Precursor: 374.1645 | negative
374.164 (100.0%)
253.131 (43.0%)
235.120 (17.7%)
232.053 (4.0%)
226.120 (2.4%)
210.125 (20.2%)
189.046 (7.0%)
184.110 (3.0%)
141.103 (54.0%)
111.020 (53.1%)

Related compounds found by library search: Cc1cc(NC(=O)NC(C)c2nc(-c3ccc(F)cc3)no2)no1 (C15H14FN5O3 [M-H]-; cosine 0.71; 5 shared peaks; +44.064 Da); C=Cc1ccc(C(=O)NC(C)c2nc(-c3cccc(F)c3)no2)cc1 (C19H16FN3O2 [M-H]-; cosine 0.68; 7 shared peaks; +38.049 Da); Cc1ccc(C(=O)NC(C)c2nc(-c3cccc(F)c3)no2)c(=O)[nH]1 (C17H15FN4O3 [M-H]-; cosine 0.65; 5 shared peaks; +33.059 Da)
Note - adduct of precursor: [M-H]-
Which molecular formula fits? C18H22FN5O3
Any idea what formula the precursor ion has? C18H21FN5O3-
Interpreted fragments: 235.120 C11H15N4O2-; 232.053 C11H7FN3O2-; 210.125 C10H16N3O2-; 141.103 C7H13N2O-
Deduced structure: O=C(NC(C)c1nc(-c2cccc(F)c2)no1)N1CCCC(CC(N)=O)C1
Instrument: Bruker timsTOF Pro 2
Collision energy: 20/40/60 eV combined
CCS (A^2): 193.2
